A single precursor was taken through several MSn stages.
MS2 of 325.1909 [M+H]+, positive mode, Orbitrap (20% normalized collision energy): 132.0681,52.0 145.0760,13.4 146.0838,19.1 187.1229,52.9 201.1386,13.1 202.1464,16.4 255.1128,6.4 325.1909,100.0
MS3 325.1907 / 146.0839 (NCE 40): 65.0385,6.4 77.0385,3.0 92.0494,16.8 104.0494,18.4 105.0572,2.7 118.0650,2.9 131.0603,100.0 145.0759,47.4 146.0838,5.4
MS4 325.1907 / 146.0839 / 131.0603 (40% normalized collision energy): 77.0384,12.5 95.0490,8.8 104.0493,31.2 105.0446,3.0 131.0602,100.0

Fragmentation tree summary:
C20H25N2O2+, minus C11H15O2 gives C9H10N2+, minus CH3 gives C8H7N2+
formula	C20H24N2O2
smiles	CCC(C)Cn1c(COc2ccc(OC)cc2)nc2ccccc21
